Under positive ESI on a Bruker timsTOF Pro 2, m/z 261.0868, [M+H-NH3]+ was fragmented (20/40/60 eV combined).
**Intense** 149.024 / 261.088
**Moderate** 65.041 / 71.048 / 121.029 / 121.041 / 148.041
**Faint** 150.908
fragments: 149.024 C8H5O3+; 148.041 C8H6NO2+; 121.041 C6H5N2O+; 121.029 C7H5O2+
formula: C13H15N3O4
rdbe: 8
smiles: NC(=O)N1CCC(NC(=O)c2cccc(C(=O)O)c2)C1
